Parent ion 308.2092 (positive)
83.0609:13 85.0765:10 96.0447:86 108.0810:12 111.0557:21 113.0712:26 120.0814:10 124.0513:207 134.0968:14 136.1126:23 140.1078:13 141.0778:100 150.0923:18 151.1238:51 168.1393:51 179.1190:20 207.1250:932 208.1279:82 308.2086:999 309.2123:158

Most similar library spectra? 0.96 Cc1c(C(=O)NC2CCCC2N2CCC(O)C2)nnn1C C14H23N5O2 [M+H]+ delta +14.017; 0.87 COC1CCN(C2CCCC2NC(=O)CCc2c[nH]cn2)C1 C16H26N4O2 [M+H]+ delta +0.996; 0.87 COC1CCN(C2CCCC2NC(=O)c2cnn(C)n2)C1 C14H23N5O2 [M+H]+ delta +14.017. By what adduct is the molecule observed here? [M+H]+. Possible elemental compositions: C14H30ClN3O2 (-2.4 ppm), C15H25N5O2 (+3.6 ppm), C10H23F2N9 (-8.2 ppm); 10 CHNOPSFCl formulas within 10 ppm. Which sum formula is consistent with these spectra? C15H25N5O2. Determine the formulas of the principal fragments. 207.1250 C10H15N4O+; 151.1238 C9H15N2+; 141.0778 C5H9N4O+; 124.0513 C5H6N3O+; 96.0447 C5H6NO+. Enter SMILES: COC1CCN(C2CCCC2NC(=O)c2nnn(C)c2C)C1. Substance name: N-[(1R,2S)-2-(3-methoxypyrrolidin-1-yl)cyclopentyl]-1,5-dimethyl-1H-1,2,3-triazole-4-carboxamide. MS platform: Bruker timsTOF Pro 2. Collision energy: 20/40/60 eV combined. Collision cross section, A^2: 174.6.
